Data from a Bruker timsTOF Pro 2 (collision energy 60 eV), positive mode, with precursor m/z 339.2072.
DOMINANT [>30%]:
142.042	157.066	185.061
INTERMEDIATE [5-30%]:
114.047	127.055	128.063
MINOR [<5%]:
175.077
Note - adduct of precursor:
[M+H]+
Which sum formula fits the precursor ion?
C21H27N2O2+
Molecular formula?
C21H26N2O2
Propose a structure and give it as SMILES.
COc1ccc2cc(C(=O)N3CCCC(C4CCNC4)C3)ccc2c1
